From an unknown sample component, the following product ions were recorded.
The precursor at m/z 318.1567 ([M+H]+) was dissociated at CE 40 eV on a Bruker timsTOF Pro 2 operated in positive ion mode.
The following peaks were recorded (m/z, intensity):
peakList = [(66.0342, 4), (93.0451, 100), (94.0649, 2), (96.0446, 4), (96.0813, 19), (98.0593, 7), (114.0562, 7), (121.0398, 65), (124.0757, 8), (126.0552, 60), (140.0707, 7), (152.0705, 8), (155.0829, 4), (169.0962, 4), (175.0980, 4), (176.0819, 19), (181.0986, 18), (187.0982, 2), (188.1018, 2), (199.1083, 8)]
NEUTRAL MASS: 317.1488
PRECURSOR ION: C15H20N5O3+
FRAGMENTS: 176.0819 C9H10N3O+; 126.0552 C6H8NO2+; 121.0398 C6H5N2O+; 96.0813 C6H10N+; 93.0451 C5H5N2+
FORMULA: C15H19N5O3
RDBE: 9
GROUPS: amide; lactam
SMILES: CNC(=O)C1CC(=O)N(C2CN(C(=O)c3cnc(C)cn3)C2)C1
